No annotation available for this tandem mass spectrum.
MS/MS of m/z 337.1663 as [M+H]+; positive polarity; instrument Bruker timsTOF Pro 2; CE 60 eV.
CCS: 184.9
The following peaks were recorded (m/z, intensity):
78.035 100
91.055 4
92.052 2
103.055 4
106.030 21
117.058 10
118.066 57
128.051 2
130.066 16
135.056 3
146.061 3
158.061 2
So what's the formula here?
C19H20N4O2
Putative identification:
N-{[(2R,3S)-1-cyclopropyl-5-oxo-2-(pyridin-3-yl)pyrrolidin-3-yl]methyl}pyridine-2-carboxamide
Deduced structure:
O=C(NCC1CC(=O)N(C2CC2)C1c1cccnc1)c1ccccn1
